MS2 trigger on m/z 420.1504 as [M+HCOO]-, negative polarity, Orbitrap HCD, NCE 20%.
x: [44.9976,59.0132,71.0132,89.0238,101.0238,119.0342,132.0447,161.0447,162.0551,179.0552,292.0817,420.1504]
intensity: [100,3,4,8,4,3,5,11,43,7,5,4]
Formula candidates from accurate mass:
C16H25NO9 (-2.0 ppm), C12H30ClN5O2S2 (-2.0 ppm), C19H28Cl2FNO (-2.7 ppm), C17H29NO4S2 (-4.3 ppm); 40 CHNOPSFCl formulas within 5 ppm
From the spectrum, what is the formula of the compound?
C16H25NO9
Identify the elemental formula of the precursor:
C17H26NO11-
Which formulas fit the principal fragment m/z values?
292.0817 C14H14NO6-; 179.0552 C6H11O6-; 162.0551 C9H8NO2-; 161.0447 C6H9O5-; 132.0447 C8H6NO-; 101.0238 C4H5O3-; 89.0238 C3H5O3-; 44.9976 CHO2-
Notable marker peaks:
59.0132 = acetate or sugar cross-ring ion
State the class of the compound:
Organic oxygen compounds > Organooxygen compounds
Biosynthetic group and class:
Amino acids and Peptides / Amino acid glycosides
Structural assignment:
C(C#N)=C1C(OC2OC(CO)C(O)C(O)C2O)CC(OC)C(OC)C1O
Name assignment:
Simmondsin
Literature-reported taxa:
Simmondsia chinensis
